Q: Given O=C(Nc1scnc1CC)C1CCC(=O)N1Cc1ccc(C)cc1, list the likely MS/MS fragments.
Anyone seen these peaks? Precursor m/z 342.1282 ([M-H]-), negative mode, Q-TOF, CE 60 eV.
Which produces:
strong (>30%): 97.995 [C3H2N2S-] 111.002 [C4H3N2S-] 127.033 [C5H7N2S-]
medium (5-30%): 83.992 [C3H2NS-] 93.046 [C5H5N2-] 100.023 [C4H6NS-] 126.025 [C5H6N2S-]
weak (<5%): 71.993 73.013 95.061 [C5H7N2-] 119.025 [C6H3N2O-] 125.018 [C5H5N2S-] 181.042
Collision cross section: 185.3
